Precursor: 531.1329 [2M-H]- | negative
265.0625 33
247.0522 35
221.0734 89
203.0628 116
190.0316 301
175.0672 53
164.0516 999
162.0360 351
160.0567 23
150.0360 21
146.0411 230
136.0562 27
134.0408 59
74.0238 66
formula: C12H11FN2O4
fragments: 221.0734 C11H10FN2O2-; 203.0628 C11H8FN2O-; 175.0672 C10H8FN2-; 164.0516 C9H7FNO-; 162.0360 C9H5FNO-; 146.0411 C9H5FN-; 134.0408 C8H5FN-; 74.0238 C2H4NO2-
diagnostic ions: 74.0238 = glycinate
groups: carboxylic acid; amide; lactam; benzene ring; aryl fluoride
name: 2-[(7-fluoro-2-oxo-1,2,3,4-tetrahydroquinolin-4-yl)formamido]acetic acid
smiles: O=C(O)CNC(=O)C1CC(=O)Nc2cc(F)ccc21
instrument: Bruker timsTOF Pro 2
collision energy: 60 eV
ccs: 206.8
